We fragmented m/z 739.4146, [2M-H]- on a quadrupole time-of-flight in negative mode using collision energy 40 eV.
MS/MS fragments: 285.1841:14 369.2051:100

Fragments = 369.2051 C19H25N6O2-, 285.1841 C15H21N6-
Formula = C19H26N6O2
Smiles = CC(C)(C)c1cc(N2CCC(c3nncn3C3CC3)CC2)nc(C(=O)O)n1
Name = 4-tert-butyl-6-[4-(4-cyclopropyl-4H-1,2,4-triazol-3-yl)piperidin-1-yl]pyrimidine-2-carboxylic acid
